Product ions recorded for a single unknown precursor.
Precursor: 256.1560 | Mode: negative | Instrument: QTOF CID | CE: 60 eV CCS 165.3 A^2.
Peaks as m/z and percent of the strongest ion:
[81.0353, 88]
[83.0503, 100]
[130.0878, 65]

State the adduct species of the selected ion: [M-H]-. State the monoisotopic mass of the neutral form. 257.1627. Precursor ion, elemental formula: C13H22NO4-. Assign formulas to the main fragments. 130.0878 C6H12NO2-; 83.0503 C5H7O-; 81.0353 C5H5O-. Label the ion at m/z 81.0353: C5H5O-. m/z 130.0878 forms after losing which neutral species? C7H10O2. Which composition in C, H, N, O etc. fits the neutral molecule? C13H23NO4. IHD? 3. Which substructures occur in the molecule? carboxylic acid; amide. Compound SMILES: C1(OCC(=O)NC(C(=O)O)C(C)(C)C)CCCC1.
